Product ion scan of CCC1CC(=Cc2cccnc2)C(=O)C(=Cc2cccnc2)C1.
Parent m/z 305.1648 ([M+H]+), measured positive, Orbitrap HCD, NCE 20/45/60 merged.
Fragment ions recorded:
- low (<5%): 79.042 [C5H5N+],80.049 [C5H6N+],94.029,118.065 [C8H8N+],130.065 [C9H8N+],170.097 [C12H12N+],180.081 [C13H10N+],183.068 [C12H9NO+],196.112 [C14H14N+],212.107 [C14H14NO+],247.123 [C17H15N2+],259.123 [C18H15N2+]
- mid (5-30%): 92.050,156.081 [C11H10N+],184.076 [C12H10NO+],198.092 [C13H12NO+],213.115 [C14H15NO+],275.119 [C18H15N2O+]
- high (>30%): 93.057,305.165 [C20H21N2O+]
